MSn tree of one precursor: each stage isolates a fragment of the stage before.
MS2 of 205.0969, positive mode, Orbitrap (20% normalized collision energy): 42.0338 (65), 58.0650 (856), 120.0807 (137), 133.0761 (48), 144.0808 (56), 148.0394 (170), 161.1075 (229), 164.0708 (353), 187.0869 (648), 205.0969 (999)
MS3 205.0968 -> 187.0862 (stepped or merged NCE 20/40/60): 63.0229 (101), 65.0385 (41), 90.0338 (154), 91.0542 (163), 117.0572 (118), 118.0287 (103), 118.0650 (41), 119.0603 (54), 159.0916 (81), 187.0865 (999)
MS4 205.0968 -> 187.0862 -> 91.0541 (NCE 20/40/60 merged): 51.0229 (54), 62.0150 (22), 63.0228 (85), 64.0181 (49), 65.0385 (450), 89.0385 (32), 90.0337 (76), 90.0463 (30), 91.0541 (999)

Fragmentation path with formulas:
C11H13N2O2+ -(H2O)-> C11H11N2O+
adduct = [M+H]+
formula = C11H12N2O2
name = 4-(3-methyl-4,5-dihydro-1H-pyrazol-1-yl)benzoic acid
smiles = C1CN(c2ccc(C(=O)O)cc2)N=C1C
